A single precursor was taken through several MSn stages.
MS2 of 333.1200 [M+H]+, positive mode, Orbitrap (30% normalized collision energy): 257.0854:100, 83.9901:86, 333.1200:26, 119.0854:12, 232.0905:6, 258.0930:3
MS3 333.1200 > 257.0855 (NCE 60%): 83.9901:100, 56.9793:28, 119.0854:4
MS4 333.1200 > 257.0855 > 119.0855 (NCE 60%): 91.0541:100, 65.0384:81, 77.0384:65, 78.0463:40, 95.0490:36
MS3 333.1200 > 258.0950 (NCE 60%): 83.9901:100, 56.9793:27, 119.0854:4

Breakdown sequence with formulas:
C16H21N4S2+ -(C3H8S)-> C13H13N4S+ -(C4H2N4S)-> C9H11+
C16H21N4S2+ -(C3H7S)-> C13H14N4S+
Q: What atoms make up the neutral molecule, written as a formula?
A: C16H20N4S2
Q: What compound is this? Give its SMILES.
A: c12nnc(CSCCC)n1nc(Cc1ccc(C)c(C)c1)s2
